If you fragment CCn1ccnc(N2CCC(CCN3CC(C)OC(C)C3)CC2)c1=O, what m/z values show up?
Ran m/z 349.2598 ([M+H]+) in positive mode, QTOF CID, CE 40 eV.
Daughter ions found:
#m/z	abundance	annotation
124.051	4	C5H6N3O+
128.108	11	C7H14NO+
140.082	5	C6H10N3O+
152.083	51	C7H10N3O+
166.098	10	C8H12N3O+
178.098	7	C9H12N3O+
206.129	14	C11H16N3O+
210.186	9	C13H24NO+
234.161	100	C13H20N3O+
